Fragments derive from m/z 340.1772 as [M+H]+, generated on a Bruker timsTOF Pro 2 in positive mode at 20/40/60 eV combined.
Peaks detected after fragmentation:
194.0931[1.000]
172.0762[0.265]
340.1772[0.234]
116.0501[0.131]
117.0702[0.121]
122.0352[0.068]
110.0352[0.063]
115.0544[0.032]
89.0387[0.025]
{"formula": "C18H21N5O2", "smiles": "CN(Cc1ccc(C#N)cc1)C(=O)Nc1ccnn1CC1CCOC1"}
